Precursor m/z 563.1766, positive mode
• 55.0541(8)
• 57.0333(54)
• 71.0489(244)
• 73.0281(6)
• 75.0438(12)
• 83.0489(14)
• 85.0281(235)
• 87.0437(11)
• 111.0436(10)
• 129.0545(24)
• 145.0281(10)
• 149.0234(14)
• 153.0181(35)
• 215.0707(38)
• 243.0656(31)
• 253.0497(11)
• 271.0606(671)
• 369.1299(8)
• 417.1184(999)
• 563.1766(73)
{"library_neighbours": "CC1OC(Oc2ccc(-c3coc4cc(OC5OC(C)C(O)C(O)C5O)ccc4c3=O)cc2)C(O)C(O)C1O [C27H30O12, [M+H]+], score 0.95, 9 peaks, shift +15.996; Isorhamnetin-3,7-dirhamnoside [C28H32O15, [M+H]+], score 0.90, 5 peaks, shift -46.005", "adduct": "[M+H]+", "formula": "C27H30O13", "fragments": "417.1184 C21H21O9+; 271.0606 C15H11O5+; 85.0281 C4H5O2+; 71.0489 C4H7O+; 57.0333 C3H5O+", "neutral_losses": "C6H10O4 (an anhydro-deoxyhexose) to 417.1184", "class": "Isoflavonoids / Isoflavonoid O-glycosides", "np_class": "Shikimates and Phenylpropanoids / Isoflavonoids", "smiles": "CC1OC(Oc2ccc(-c3coc4cc(OC5OC(C)C(O)C(O)C5O)cc(O)c4c3=O)cc2)C(O)C(O)C1O", "reported_from": "Kitasatospora kifunensis", "instrument": "Orbitrap ID-X", "collision_energy": "NCE 15/20/60 merged"}
